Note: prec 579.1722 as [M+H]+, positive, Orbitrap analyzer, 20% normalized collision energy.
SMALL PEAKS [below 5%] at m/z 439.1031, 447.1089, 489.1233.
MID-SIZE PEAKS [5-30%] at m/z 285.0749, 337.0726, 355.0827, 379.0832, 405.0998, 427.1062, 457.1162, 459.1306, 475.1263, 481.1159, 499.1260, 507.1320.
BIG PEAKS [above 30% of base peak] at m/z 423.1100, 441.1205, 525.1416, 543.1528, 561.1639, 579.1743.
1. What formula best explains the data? C27H30O14
2. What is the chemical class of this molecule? Phenylpropanoids and polyketides / Flavonoids
3. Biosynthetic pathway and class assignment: Shikimates and Phenylpropanoids / Flavonoids / Flavones
4. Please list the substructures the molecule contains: phenol, alcohol, benzene ring
5. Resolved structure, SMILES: CC1OC(c2c(O)c(C3OC(CO)C(O)C(O)C3O)c3oc(-c4ccc(O)cc4)cc(=O)c3c2O)C(O)C(O)C1O
6. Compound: Isoviolanthin
